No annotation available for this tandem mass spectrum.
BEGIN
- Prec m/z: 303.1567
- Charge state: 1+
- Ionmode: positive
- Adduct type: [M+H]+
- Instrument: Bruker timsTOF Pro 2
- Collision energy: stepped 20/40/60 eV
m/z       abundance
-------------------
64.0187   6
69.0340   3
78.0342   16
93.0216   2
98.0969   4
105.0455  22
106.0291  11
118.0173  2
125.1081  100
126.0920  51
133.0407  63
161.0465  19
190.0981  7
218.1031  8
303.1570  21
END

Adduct [M+H]+ -> M = 303.1567 - 1.0073 = 302.1494 Da
formula_candidates=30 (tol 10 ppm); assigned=C14H18N6O2; error=+1.0 ppm; rdbe=9
Explaining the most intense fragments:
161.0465 C7H5N4O+, loss of C7H14N2O
133.0407 C7H5N2O+, loss of C7H14N4O
126.0920 C7H12NO+, loss of C7H7N5O
125.1081 C7H13N2+, loss of C7H6N4O2
105.0455 C6H5N2+, loss of C8H14N4O2
Compound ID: 3-methyl-N-[1-(2-oxopyrrolidin-1-yl)propan-2-yl]-3H-[1,2,3]triazolo[4,5-b]pyridine-6-carboxamide; molecular formula C14H18N6O2; SMILES CC(CN1CCCC1=O)NC(=O)c1cnc2c(c1)nnn2C
Remember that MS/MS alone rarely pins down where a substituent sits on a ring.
